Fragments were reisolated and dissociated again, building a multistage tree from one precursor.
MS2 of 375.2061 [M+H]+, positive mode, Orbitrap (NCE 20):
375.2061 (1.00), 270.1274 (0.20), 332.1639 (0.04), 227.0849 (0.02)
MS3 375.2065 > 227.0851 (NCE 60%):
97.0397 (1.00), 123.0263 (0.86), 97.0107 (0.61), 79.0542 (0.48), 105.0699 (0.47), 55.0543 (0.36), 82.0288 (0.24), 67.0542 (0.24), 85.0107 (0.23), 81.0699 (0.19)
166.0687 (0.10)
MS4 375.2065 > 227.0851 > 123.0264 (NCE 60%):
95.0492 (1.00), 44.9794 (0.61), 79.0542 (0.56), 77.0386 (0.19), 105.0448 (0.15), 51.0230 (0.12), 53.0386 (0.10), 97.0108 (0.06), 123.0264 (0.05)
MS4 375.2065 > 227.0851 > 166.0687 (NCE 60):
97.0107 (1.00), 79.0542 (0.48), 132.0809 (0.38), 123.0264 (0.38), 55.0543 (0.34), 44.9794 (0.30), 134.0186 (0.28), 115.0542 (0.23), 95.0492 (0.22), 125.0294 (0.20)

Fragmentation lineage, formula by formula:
C16H31N4O4S+ -(C6H16N2O2)-> C10H15N2O2S+ -(C3H8N2O2)-> C7H7S+
C16H31N4O4S+ -(C6H16N2O2)-> C10H15N2O2S+ -(CH3NO2)-> C9H12NS+
Anyone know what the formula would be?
C16H30N4O4S
Structure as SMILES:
NCCOCCOCCNC(=O)CCCCC1SCC2NC(=O)NC21
